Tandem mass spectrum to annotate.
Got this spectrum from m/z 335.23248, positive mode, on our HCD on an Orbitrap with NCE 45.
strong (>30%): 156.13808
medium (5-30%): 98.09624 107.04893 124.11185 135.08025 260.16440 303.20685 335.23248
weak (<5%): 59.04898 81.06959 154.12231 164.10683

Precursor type [M+H]+; M(neutral) = 335.23248 - 1.0073 = 334.2252 Da.
Of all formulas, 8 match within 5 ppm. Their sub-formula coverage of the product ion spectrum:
C14H31ClN6O +1.2 ppm, 74%
C19H30N2O3 -1.3 ppm, 100%
C13H31N6O2P +1.8 ppm, 74%
C12H30N8OS -3.4 ppm, 78%
C16H31FN2O4 -4.7 ppm, 75%
Since C19H30N2O3 explains more fragment intensity than any rival, it was chosen (-1.3 ppm, RDBE 6).
Product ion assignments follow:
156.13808 C9H18NO+, loss of C10H13NO2
135.08025 C9H11O+, loss of C10H20N2O2
124.11185 C8H14N+, loss of C11H17NO3
107.04893 C7H7O+, loss of C12H24N2O2; hydroxybenzyl
98.09624 C6H12N+, loss of C13H19NO3
Parts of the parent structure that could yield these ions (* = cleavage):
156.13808 *CC1CCN(CCOC)CC1
135.08025 *Cc1ccc(OCC)cc1
124.11185 *CCN1CCC(C*)CC1
Output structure CCOc1ccc(CC(=O)NCC2CCN(CCOC)CC2)cc1, formula C19H30N2O3.
